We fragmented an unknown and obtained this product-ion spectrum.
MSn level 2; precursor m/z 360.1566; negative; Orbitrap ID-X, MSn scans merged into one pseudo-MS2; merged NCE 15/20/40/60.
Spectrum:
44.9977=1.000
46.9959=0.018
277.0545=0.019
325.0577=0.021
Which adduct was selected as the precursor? [M+HCOO]-. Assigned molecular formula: C17H21N3O3. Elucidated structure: c1cnc(OCC)c(CNC(=O)NCc2cccc(OC)c2)c1. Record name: 3-[(2-ETHOXYPYRIDIN-3-YL)METHYL]-1-[(3-METHOXYPHENYL)METHYL]UREA.
